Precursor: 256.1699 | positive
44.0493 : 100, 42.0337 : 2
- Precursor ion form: [M+H]+
- Neutral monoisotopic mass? 255.1623
- Candidate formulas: C9H23ClFN5 (+0.1 ppm), C17H21NO (+1.2 ppm), C7H19F2N7O (+2.8 ppm), C14H22FNO2 (-3.3 ppm)
- Provide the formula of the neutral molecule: C17H21NO
- Fragment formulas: 44.0493 C2H6N+
- Identify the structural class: Phenol ethers
- What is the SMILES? CNCCC(Oc1ccccc1C)c1ccccc1
- Compound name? Atomoxetine
- MS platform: Orbitrap ID-X
- CE: NCE 60%
